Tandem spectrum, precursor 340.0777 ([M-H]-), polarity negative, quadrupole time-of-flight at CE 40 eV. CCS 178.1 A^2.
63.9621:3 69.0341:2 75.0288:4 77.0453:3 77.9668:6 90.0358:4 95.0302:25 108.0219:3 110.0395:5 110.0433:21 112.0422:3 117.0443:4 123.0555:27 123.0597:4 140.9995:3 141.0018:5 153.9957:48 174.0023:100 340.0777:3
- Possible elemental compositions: C14H16FN3O4S (+1.2 ppm), C14H14ClF2N5O (-1.5 ppm), C10H15N9OS2 (+2.6 ppm), C14H16F5NOS (-6.7 ppm), C19H16ClNO3 (+9.1 ppm); 83 CHNOPSFCl formulas within 10 ppm
- What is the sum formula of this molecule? C14H16FN3O4S
- Give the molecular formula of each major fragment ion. 141.0018 C6H5O2S-; 123.0555 C6H7N2O-; 117.0443 C7H5N2-; 95.0302 C6H4F-; 77.9668 NO2S-
- For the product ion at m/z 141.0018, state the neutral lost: C8H10FN3O2
- What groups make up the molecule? sulfonamide, benzene ring, aryl fluoride
- Suggested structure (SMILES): Cc1noc(C2OCCC2CNS(=O)(=O)c2ccccc2F)n1
